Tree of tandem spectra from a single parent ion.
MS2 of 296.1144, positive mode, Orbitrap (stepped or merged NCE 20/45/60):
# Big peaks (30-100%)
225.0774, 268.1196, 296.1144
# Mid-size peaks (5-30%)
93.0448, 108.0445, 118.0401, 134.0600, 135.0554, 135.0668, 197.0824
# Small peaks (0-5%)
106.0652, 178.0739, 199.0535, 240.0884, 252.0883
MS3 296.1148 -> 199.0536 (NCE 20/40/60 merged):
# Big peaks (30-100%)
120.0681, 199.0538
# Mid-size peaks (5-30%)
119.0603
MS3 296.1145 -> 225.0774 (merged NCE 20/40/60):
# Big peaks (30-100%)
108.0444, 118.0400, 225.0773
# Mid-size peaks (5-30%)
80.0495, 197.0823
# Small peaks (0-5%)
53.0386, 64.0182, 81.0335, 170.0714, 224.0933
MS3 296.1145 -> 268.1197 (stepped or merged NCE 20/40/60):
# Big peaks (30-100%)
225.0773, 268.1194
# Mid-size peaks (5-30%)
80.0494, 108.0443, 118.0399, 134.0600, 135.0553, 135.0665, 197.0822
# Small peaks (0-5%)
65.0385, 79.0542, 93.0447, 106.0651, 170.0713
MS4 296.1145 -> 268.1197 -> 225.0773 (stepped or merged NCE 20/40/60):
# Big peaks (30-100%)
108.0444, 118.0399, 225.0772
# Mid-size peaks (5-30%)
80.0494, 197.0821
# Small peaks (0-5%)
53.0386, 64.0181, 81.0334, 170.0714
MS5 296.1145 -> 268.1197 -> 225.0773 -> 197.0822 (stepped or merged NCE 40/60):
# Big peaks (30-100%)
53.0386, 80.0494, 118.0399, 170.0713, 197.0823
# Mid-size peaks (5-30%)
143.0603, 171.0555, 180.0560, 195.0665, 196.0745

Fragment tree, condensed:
C15H14N5O2+ -(C3H5NO)-> C12H9N4O+
C15H14N5O2+ -(CO)-> C14H14N5O+ -(C2H5N)-> C12H9N4O+ -(CO)-> C11H9N4+
Precursor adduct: [M+H]+
Formula: C15H13N5O2
Connectivity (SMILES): c1(Nc2ncnc3[nH]ccc23)ccc2c(c1)NC(=O)C(C)O2
Give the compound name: 2-methyl-6-({7H-pyrrolo[2,3-d]pyrimidin-4-yl}amino)-3,4-dihydro-2H-1,4-benzoxazin-3-one
